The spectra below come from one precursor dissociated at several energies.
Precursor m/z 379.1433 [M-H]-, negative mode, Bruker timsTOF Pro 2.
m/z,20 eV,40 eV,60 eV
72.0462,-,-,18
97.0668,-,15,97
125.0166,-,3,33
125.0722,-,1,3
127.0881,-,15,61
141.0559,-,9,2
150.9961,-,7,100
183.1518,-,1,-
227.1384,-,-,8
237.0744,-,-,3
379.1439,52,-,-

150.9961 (C8H4ClO-) becomes the base peak at high energy, while 379.1439 (C19H24ClN2O4-) holds that role at low energy.
Question: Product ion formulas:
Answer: 150.9961 C8H4ClO-, 127.0881 C6H11N2O-, 125.0166 C7H6Cl-, 97.0668 C6H9O-, 72.0462 C3H6NO-
Question: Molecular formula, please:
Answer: C19H25ClN2O4
Question: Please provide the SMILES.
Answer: C(=O)(O)CC(C)(C)CC(=O)N1CCN(C(=O)Cc2ccccc2Cl)CC1
